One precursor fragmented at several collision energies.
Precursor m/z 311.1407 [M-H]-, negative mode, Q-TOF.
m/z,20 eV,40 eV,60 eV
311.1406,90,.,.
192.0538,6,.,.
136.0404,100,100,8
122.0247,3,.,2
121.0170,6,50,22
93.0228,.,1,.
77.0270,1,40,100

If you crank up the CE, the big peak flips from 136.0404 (C7H6NO2-) to 77.0270 (C5H3N-).
- Fragment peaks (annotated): 136.0404 C7H6NO2-; 121.0170 C6H3NO2-; 77.0270 C5H3N-
- Give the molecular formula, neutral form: C18H20N2O3
- Deduced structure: c1cnc(C(=O)OC)cc1C(=O)NCC(C)c1cccc(C)c1
